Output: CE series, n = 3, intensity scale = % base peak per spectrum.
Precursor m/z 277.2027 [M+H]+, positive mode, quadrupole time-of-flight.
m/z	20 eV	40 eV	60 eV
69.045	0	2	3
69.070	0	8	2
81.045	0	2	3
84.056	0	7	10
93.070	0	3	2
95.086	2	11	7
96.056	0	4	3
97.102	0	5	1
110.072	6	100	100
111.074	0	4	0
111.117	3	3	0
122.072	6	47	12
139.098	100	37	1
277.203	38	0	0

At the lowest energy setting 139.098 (C6H11N4+) is the base peak; at the highest, 110.072 (C5H8N3+) is.
Identify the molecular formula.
C15H24N4O
SMILES:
Cc1nc(C2CN(C(=O)CC3CCCCC3C)C2)n[nH]1
